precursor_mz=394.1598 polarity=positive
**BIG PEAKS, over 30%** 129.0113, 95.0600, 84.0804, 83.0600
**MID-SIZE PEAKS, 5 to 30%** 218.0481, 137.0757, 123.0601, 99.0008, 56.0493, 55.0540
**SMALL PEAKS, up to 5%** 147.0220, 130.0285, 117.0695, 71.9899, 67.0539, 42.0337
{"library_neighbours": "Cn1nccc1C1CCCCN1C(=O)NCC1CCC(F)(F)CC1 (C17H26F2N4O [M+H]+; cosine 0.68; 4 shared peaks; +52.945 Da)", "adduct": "[M+H]+", "candidate_formulas": "C20H28NO3PS (-0.6 ppm), C19H24FN3O3S (+0.7 ppm), C14H27F4N3OS2 (-1.6 ppm); 57 CHNOPSFCl formulas within 5 ppm", "formula": "C19H24FN3O3S", "smiles": "Cc1cc(CCC(=O)N2CCC(S(=O)(=O)c3nccn3C)CC2)ccc1F", "instrument": "Orbitrap ID-X", "collision_energy": "NCE 60%"}
